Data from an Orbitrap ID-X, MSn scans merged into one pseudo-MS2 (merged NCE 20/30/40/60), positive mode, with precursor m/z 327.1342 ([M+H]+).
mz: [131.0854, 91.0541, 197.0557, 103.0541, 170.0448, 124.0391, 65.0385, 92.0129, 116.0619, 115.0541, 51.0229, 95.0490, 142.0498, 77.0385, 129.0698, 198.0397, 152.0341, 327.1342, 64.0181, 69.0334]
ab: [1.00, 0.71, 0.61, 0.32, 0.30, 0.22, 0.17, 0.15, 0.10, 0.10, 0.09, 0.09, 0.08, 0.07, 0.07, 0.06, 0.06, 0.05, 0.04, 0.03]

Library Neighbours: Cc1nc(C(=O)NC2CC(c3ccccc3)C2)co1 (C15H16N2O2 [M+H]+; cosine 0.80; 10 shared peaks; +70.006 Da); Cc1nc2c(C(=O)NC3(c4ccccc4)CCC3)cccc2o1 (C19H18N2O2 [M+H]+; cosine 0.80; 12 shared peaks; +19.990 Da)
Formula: C18H18N2O4
Diagnostic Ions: 77.0385 = phenyl
Smiles: COc1cc(C(=O)O)nc(C(=O)NCC2(c3ccccc3)CC2)c1
